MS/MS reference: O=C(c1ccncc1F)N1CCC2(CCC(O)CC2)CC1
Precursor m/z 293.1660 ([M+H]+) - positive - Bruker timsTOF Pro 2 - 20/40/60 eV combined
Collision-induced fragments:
293.1667:100[C16H22FN2O2+] 98.0404:43[C5H5FN+] 124.0196:11[C6H3FNO+] 273.1604:4[C16H21N2O2+] 79.0545:4[C6H7+] 96.0246:4[C5H3FN+] 91.0544:4[C7H7+] 168.1387:3[C10H18NO+] 93.0701:3[C7H9+] 77.0389:3[C6H5+] 161.0711:3[C9H9N2O+] 107.0858:3[C8H11+]
CCS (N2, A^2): 178.3
